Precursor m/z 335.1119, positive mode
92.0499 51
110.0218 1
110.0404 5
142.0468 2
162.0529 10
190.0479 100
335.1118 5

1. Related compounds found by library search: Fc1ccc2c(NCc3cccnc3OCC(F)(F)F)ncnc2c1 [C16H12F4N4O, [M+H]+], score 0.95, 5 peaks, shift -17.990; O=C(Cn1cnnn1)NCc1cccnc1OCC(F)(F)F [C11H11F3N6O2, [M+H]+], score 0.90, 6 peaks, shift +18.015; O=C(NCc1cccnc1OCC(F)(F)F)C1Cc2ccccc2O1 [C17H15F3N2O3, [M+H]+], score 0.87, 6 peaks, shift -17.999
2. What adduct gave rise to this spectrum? [M+H]+
3. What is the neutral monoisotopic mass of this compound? 334.1041
4. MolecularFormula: C16H13F3N4O
5. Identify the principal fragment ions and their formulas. 190.0479 C8H7F3NO+, 162.0529 C7H7F3N+, 92.0499 C6H6N+
6. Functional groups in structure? benzene ring, pyridine, pyrimidine, trifluoromethyl
7. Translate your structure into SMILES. c1cnc(OCC(F)(F)F)c(CNc2ncnc3ccccc23)c1
8. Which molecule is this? N-{[2-(2,2,2-trifluoroethoxy)pyridin-3-yl]methyl}quinazolin-4-amine
9. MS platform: Bruker timsTOF Pro 2
10. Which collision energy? 40 eV
11. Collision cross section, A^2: 169.8
